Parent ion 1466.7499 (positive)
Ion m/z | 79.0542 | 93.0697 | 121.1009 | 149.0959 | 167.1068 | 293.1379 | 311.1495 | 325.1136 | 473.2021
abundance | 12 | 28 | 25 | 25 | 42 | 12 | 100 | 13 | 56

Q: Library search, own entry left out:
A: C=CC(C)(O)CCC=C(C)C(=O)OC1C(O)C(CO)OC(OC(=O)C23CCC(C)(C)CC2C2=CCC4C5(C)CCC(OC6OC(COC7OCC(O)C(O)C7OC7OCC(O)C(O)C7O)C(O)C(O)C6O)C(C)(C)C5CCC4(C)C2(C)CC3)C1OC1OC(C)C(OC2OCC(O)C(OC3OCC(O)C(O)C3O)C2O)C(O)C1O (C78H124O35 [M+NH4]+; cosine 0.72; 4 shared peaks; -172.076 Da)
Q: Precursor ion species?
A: [M+NH4]+
Q: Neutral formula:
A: C70H112O31
Q: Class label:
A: Prenol lipids / Terpene glycosides
Q: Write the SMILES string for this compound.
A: C=CC(C)(O)CCC=C(C)C(=O)OCC1OC(OC2CCC3(C)C(CCC4(C)C3CC=C3C5CC(C)(C)C(O)CC5(C(=O)O)CCC34C)C2(C)C)C(O)C(OC2OC(CO)C(O)C(OC3OC(CO)C(O)C(OC4OC(COC5OC(CO)C(O)C(O)C5O)C(O)C(O)C4O)C3O)C2O)C1O
Q: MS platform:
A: Orbitrap ID-X
Q: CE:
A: NCE 15/20/60 merged
